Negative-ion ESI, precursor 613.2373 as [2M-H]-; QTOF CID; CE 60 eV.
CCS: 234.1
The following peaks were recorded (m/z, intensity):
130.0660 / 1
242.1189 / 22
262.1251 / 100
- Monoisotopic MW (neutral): 307.1220
- Composition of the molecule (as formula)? C16H18FNO4
- Key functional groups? carboxylic acid, amide, benzene ring, aryl fluoride
- Compound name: 6-fluoro-2-(oxane-4-carbonyl)-1,2,3,4-tetrahydroisoquinoline-7-carboxylic acid
- Report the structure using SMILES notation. C(=O)(O)c1cc2c(cc1F)CCN(C(=O)C1CCOCC1)C2
